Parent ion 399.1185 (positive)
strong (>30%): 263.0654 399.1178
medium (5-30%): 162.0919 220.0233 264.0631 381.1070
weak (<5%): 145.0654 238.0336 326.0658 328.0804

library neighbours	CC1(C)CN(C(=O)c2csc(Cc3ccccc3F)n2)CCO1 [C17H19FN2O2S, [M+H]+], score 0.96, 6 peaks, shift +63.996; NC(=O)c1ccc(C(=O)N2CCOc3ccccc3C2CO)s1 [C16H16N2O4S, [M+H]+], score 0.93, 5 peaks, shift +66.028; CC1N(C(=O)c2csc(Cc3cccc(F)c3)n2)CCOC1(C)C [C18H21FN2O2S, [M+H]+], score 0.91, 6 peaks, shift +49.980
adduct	[M+H]+
formula	C21H19FN2O3S
precursor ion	C21H20FN2O3S+
fragments	381.1070 C21H18FN2O2S+, 263.0654 C13H12FN2OS+, 220.0233 C11H7FNOS+
neutral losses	H2O (water) to 381.1070
smiles	O=C(c1csc(Cc2ccccc2F)n1)N1CCOC(c2cccc(O)c2)C1
instrument	Bruker timsTOF Pro 2
collision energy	20 eV
ccs	195.1
